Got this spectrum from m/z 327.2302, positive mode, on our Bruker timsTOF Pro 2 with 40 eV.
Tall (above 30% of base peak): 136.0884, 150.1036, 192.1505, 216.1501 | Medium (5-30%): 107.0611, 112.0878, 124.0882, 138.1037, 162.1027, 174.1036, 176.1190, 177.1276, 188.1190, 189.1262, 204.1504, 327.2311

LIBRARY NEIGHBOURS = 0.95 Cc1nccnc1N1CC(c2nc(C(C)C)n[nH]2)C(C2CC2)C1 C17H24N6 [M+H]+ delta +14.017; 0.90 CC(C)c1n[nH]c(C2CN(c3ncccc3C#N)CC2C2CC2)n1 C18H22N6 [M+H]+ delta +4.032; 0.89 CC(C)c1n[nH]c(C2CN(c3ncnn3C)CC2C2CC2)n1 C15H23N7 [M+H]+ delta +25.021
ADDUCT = [M+H]+
NEUTRAL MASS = 326.2219
FORMULA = C18H26N6
FRAGMENTS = 216.1501 C13H18N3+; 192.1505 C11H18N3+; 150.1036 C8H12N3+; 138.1037 C7H12N3+; 136.0884 C7H10N3+
SMILES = Cc1cnc(C)c(N2CC(c3nc(C(C)C)n[nH]3)C(C3CC3)C2)n1
